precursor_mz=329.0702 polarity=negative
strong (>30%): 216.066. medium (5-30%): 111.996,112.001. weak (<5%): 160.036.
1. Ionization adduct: [M-H]-
2. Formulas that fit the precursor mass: C8H17ClFN6O3P (+0.7 ppm), C17H15ClN2O3 (+1.1 ppm), C10H20ClFN4OS2 (+7.2 ppm), C10H14N6O5S (+8.6 ppm); 84 CHNOPSFCl formulas within 10 ppm
3. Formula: C17H15ClN2O3
4. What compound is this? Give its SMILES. O=C(NC1CC1c1ccc2c(c1)OCCO2)c1ccncc1Cl
5. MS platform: Bruker timsTOF Pro 2
6. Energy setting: 20 eV
7. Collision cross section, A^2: 184.6
